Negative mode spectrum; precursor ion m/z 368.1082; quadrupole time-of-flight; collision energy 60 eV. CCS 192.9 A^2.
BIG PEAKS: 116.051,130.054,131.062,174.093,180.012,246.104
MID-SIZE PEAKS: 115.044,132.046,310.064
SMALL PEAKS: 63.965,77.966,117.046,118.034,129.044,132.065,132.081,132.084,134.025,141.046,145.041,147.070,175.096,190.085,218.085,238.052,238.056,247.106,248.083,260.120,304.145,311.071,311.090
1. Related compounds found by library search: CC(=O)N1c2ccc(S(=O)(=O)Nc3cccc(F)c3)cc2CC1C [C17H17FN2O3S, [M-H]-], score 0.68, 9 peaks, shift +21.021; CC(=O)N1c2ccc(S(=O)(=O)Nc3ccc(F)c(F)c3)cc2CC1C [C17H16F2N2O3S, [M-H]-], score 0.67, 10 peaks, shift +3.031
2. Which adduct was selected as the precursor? [M-H]-
3. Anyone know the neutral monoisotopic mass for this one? 369.1147
4. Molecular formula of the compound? C19H19N3O3S
5. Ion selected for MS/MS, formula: C19H18N3O3S-
6. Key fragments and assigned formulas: 174.093 C11H12NO-; 131.062 C8H7N2-; 116.051 C8H6N-
7. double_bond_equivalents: 12
8. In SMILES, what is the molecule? CC(=O)N1c2ccc(S(=O)(=O)Nc3ccc4[nH]ccc4c3)cc2CC1C
